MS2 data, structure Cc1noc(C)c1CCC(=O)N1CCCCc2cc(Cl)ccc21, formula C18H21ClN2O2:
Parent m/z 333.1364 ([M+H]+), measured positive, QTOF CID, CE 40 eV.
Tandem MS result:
m/z	Rel. Int.	annotation
166.006	1000	C8H5ClNO+
110.061	912	C6H8NO+
250.101	190
292.110	187
180.022	184	C9H7ClNO+
289.111	161	C16H18ClN2O+
180.058	116	C10H11ClN+
68.051	91	C4H6N+
182.074	91	C10H13ClN+
208.054	78	C11H11ClNO+
152.027	73	C8H7ClN+
152.071	66	C8H10NO2+
140.027	66	C7H7ClN+
86.061	65	C4H8NO+
82.066	62	C5H8N+
